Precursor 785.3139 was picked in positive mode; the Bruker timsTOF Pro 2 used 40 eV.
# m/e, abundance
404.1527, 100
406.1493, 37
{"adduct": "[2M+Na]+", "formula": "C19H25ClFN3O2"}
